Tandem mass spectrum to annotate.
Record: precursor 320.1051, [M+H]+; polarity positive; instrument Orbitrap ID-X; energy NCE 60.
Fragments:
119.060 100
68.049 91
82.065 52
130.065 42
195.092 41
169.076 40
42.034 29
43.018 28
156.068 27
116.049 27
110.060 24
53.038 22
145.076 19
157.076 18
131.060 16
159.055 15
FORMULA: C15H17N3O3S
SMILES: Cc1noc(C)c1CN1c2ccccc2N(C2CC2)S1(=O)=O
